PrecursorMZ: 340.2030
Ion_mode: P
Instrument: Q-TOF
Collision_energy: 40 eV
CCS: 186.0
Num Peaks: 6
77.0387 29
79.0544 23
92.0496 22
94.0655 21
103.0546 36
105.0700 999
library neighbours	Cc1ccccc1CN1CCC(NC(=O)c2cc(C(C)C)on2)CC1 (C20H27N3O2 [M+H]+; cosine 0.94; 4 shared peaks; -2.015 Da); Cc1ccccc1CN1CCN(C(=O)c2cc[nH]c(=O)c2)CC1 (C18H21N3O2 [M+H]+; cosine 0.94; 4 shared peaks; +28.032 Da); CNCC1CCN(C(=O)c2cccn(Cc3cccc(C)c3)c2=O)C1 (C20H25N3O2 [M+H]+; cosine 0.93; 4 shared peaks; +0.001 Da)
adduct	[M+H]+
formula	C20H25N3O2
groups	urea; benzene ring; pyridine
smiles	Cc1ccccc1CN(Cc1cccnc1)C(=O)NCC1CCCO1
